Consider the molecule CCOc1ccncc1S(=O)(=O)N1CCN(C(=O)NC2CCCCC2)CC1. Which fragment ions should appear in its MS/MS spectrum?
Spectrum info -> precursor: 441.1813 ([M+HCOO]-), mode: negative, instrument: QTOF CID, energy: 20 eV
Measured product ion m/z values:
#Peak m/z  I  Ion
395.1763  100.0  C18H27N4O4S-
367.1437  65.4  C16H23N4O4S-
270.0918  38.4  C11H16N3O3S-
441.1799  35.4
242.0591  15.8  C9H12N3O3S-
316.0969  3.5
396.1536  2.9
CCS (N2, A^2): 201.2
